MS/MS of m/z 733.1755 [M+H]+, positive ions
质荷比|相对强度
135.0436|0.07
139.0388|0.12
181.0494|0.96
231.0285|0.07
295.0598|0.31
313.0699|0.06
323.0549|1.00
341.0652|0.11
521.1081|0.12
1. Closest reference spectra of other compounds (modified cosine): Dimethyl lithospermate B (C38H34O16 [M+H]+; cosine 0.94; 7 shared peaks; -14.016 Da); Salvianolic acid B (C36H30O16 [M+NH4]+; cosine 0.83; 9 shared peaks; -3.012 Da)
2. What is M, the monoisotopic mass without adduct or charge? 732.1690
3. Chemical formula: C37H32O16
4. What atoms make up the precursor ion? C37H33O16+
5. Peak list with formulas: 521.1081 C27H21O11+; 341.0652 C18H13O7+; 323.0549 C18H11O6+; 295.0598 C17H11O5+; 231.0285 C12H7O5+; 181.0494 C9H9O4+; 139.0388 C7H7O3+; 135.0436 C8H7O2+
6. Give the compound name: 9''-Methyl salvianolate B
7. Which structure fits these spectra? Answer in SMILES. COC(=O)C(Cc1ccc(O)c(O)c1)OC(=O)C1c2c(C=CC(=O)OC(Cc3ccc(O)c(O)c3)C(=O)O)ccc(O)c2OC1c1ccc(O)c(O)c1
8. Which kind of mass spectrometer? Orbitrap ID-X
9. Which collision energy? NCE 20%
